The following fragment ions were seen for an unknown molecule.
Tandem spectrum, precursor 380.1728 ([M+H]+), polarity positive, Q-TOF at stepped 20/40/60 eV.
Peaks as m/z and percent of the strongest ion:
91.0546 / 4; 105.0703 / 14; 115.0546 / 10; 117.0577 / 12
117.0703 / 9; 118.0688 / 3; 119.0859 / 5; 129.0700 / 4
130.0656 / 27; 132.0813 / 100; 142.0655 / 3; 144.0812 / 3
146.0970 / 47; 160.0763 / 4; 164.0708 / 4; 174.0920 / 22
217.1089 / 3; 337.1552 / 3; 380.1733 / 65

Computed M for [M+H]+: 380.1728 - 1.0073 = 379.1655
With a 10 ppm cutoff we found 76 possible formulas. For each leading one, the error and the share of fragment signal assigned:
C17H22FN5O4 -0.2 ppm, 99%
C18H26N3O4P -1.5 ppm, 97%
C20H21N5O3 +2.9 ppm, 99%
C20H29NO2S2 +4.1 ppm, 99%
Parsimony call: C20H21N5O3 (+2.9 ppm, RDBE 13) beats C17H22FN5O4, which covers the fragments equally but needs more heteroatom kinds.
Here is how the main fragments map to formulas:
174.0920 C11H12NO+, loss of C9H10N4O2
146.0970 C10H12N+, loss of C10H10N4O3
132.0813 C9H10N+, loss of C11H12N4O3
130.0656 C9H8N+, loss of C11H14N4O3
119.0859 C9H11+, loss of C11H11N5O3
117.0703 C9H9+, loss of C11H13N5O3
117.0577 C8H7N+, loss of C12H15N4O3
115.0546 C9H7+, loss of C11H15N5O3
105.0703 C8H9+, loss of C12H13N5O3
Which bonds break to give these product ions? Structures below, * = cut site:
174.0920 *CC(=O)N1CCc2ccccc2C1
132.0813 *N1CCc2ccccc2C1
130.0656 *N1CCc2ccccc2C1
119.0859 *CCc1ccccc1C*
Thus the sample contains 2-[5-(3,4-dimethoxyphenyl)-2H-1,2,3,4-tetrazol-2-yl]-1-(1,2,3,4-tetrahydroisoquinolin-2-yl)ethan-1-one (C20H21N5O3), drawn as COc1ccc(-c2nnn(CC(=O)N3CCc4ccccc4C3)n2)cc1OC.
